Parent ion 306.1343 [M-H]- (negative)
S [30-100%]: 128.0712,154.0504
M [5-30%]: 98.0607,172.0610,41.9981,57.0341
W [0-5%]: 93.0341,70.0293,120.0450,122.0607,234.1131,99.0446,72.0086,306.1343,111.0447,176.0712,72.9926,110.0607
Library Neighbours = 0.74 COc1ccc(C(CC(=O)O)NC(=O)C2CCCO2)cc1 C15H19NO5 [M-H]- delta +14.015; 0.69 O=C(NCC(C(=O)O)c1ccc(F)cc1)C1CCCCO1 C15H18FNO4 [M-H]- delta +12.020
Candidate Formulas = C16H21NO5 (-1.3 ppm), C12H17F4N5 (-1.4 ppm), C11H22ClN5O3 (+1.5 ppm), C10H22N5O4P (+2.1 ppm), C9H18FN7O4 (+3.7 ppm); 11 CHNOPSFCl formulas within 5 ppm
Formula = C16H21NO5
Fragments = 154.0504 C7H8NO3-, 128.0712 C6H10NO2-, 98.0607 C5H8NO-
Smiles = C(NC(=O)C1CC(C)C(C(=O)O)O1)c1ccccc1OCC
Instrument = Orbitrap ID-X
Collision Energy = NCE 45
